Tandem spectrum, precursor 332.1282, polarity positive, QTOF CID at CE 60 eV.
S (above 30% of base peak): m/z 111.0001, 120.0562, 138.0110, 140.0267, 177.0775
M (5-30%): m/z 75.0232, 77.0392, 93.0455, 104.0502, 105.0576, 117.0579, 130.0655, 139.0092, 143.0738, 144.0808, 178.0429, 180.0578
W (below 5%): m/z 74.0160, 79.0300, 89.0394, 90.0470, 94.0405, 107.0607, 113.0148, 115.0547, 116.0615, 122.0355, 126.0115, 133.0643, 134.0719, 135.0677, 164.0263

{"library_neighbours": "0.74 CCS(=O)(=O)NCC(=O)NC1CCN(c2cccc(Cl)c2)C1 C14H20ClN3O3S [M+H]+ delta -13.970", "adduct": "[M+H]+", "candidate_formulas": "C14H23ClN3O2P (-2.2 ppm), C16H18ClN5O (+2.8 ppm), C12H26ClNO5S (-3.3 ppm), C19H16F3NO (+7.6 ppm), C9H23ClN5O4P (+10.0 ppm); 61 CHNOPSFCl formulas within 10 ppm", "formula": "C16H18ClN5O", "precursor_ion": "C16H19ClN5O+", "fragments": "177.0775 C8H9N4O+; 143.0738 C10H9N+; 140.0267 C7H7ClN+; 138.0110 C7H5ClN+; 120.0562 C6H6N3+; 117.0579 C8H7N+; 111.0001 C6H4Cl+; 105.0576 C7H7N+", "diagnostic_ions": "77.0392 = phenyl", "groups": "amide, aniline nitrogen, benzene ring, pyrrolidine, aryl chloride", "smiles": "CNC(=O)c1ccc(NC2CCN(c3ccc(Cl)cc3)C2)nn1", "name": "6-{[1-(4-chlorophenyl)pyrrolidin-3-yl]amino}-N-methylpyridazine-3-carboxamide"}
